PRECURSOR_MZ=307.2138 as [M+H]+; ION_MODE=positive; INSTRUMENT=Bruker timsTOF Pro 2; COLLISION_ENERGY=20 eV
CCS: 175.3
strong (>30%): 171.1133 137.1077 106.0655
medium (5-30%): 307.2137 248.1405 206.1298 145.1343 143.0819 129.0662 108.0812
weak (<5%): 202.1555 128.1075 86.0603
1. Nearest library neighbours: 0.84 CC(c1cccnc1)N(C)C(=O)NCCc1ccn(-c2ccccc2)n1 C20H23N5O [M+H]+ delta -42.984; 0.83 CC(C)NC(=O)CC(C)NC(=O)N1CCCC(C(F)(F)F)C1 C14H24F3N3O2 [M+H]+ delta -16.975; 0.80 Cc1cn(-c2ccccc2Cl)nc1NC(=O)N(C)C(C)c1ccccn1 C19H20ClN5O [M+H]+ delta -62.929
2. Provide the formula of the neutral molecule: C16H26N4O2
3. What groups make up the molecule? amide, urea, pyridine
4. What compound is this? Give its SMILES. CC(C)NC(=O)CC(C)NC(=O)N(C)C(C)c1cccnc1
5. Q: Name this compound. 3-({methyl[1-(pyridin-3-yl)ethyl]carbamoyl}amino)-N-(propan-2-yl)butanamide
